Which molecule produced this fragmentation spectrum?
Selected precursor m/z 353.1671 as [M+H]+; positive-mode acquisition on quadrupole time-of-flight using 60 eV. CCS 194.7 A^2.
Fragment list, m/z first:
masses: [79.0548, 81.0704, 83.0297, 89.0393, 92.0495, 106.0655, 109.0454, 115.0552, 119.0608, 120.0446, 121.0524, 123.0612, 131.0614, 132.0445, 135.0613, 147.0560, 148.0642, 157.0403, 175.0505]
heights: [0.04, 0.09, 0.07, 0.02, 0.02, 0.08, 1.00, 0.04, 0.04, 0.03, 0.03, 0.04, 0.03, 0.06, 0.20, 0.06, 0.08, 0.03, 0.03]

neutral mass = 352.1587
precursor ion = C21H22FN2O2+
diagnostic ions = 109.0454 = fluorobenzyl
formula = C21H21FN2O2
smiles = O=C1NCc2ccc(NC(=O)C3(c4cccc(F)c4)CCCCC3)cc21
